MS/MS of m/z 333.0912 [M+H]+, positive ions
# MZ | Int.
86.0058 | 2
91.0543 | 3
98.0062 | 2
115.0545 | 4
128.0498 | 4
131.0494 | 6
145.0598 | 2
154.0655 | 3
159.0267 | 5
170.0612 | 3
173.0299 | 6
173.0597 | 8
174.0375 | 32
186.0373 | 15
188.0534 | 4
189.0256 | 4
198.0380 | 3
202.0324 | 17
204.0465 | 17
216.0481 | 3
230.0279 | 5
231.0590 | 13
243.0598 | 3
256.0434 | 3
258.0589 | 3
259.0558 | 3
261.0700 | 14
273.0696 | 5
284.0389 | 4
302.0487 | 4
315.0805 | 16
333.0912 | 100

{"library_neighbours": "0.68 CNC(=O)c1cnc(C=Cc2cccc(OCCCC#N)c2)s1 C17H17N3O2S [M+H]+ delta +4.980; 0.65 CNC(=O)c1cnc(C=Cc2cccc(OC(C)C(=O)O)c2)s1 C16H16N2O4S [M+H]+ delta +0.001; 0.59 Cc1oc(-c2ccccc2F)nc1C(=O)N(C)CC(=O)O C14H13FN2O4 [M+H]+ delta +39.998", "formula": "C16H16N2O4S", "smiles": "OC(=O)CCOc1cccc(C=Cc2ncc(C(=O)NC)s2)c1", "instrument": "Bruker timsTOF Pro 2", "collision_energy": "stepped 20/40/60 eV", "ccs": "186.7"}
